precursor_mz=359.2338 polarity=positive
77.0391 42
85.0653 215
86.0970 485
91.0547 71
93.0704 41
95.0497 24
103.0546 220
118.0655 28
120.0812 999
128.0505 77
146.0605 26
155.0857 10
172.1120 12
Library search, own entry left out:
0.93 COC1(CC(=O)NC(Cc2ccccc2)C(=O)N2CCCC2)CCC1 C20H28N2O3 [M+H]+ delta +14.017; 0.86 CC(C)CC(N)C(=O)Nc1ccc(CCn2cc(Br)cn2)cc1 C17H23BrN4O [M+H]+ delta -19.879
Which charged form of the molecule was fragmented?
[M+H]+
Neutral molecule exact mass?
358.2256
Formula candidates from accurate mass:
C21H30N2O3 (+2.5 ppm), C26H30O (-8.8 ppm), C19H29F3N2O (+9.3 ppm); 29 CHNOPSFCl formulas within 10 ppm
Give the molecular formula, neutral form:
C21H30N2O3
Parent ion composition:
C21H31N2O3+
Write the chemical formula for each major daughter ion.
120.0812 C8H10N+; 103.0546 C8H7+; 86.0970 C5H12N+
Substructure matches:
amide; methoxy; benzene ring; piperidine
Molecular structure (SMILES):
COC1(CC(=O)NC(Cc2ccccc2)C(=O)N2CCCCC2)CCC1
Instrument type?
Bruker timsTOF Pro 2
Collision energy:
60 eV
Collision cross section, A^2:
185.9
